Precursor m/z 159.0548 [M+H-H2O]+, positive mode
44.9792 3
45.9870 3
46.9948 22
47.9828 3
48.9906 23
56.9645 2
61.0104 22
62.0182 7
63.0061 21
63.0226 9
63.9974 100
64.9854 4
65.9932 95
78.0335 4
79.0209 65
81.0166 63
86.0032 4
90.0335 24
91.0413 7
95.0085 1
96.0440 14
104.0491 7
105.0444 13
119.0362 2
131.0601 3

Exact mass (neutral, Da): 176.0586. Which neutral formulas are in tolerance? C4H9ClN6 (+2.1 ppm), C9H8N2O2 (-2.8 ppm). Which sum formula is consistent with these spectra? C9H8N2O2. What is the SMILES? Cc1nc(C(=O)O)c2ccccn12. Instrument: Orbitrap ID-X. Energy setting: NCE 60%.
